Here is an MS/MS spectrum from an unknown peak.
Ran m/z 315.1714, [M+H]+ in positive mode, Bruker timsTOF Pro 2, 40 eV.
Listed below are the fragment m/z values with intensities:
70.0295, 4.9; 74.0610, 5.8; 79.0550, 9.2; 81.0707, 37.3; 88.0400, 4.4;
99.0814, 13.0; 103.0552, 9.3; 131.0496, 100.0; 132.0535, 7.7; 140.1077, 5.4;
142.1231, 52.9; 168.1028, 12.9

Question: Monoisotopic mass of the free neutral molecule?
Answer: 314.1630
Question: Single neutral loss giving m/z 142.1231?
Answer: C10H7NO2
Question: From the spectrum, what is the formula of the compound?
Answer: C18H22N2O3
Question: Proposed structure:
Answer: O=C(NCc1coc2ccccc12)N1CCOC2(CCCC2)C1
